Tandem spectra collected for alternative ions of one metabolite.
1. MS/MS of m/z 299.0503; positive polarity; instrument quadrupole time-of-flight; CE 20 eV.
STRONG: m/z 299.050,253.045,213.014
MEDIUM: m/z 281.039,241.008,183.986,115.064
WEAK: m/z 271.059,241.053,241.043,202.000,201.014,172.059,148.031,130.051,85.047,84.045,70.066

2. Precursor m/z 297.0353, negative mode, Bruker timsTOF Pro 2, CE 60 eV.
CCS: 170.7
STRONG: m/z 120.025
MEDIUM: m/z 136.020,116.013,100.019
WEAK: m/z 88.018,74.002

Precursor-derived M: 298.0430 from 299.0503 as [M+H]+, 298.0426 from 297.0353 as [M-H]-.
Formula	C12H11FN2O4S
Fragments	from the [M+H]+ precursor, 281.039 C12H10FN2O3S+, 253.045 C11H10FN2O2S+, 241.008 C9H6FN2O3S+, 213.014 C8H6FN2O2S+, 183.986 C7H3FNO2S+
Smiles	C=CCN(CC(=O)O)S(=O)(=O)c1cccc(F)c1C#N
